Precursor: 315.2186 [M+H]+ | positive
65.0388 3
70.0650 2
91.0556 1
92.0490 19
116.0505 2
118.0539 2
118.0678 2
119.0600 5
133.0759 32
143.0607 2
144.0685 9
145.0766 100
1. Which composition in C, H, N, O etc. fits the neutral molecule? C18H26N4O
2. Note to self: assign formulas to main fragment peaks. 145.0766 C9H9N2+; 144.0685 C9H8N2+; 133.0759 C8H9N2+; 119.0600 C7H7N2+; 92.0490 C6H6N+
3. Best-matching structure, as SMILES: CCC(=O)N1CCC(NCc2cnc3cc(C)ccn23)C(C)C1
4. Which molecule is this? 1-{3-methyl-4-[({7-methylimidazo[1,2-a]pyridin-3-yl}methyl)amino]piperidin-1-yl}propan-1-one
5. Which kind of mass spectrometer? Bruker timsTOF Pro 2
6. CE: 60 eV
7. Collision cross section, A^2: 178.5
